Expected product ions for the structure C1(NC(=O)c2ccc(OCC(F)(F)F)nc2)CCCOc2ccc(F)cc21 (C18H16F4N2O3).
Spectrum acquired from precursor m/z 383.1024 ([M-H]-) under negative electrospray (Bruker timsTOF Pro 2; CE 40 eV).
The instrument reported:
dominant (over 30%): m/z 76.020 99.007 [C2H2F3O-] 111.026 [C6H4FO-] 163.056 [C10H8FO-] 176.034 219.040
intermediate (5 to 30%): m/z 138.036 [C7H5FNO-] 259.053 [C13H8FN2O3-]
